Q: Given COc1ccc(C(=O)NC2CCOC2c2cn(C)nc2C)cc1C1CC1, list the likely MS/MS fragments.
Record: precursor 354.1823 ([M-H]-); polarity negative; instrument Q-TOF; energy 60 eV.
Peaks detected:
intense	132.058 [C7H6N3-]
moderate	95.061 [C5H7N2-], 130.042, 159.082 [C11H11O-], 160.052 [C8H6N3O-], 214.085, 264.078
faint	131.048, 131.052 [C9H7O-], 144.047 [C9H6NO-], 158.060 [C10H8NO-], 184.029, 184.037, 200.072 [C12H10NO2-], 210.092 [C14H12NO-]
Ion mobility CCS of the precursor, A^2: 198.3
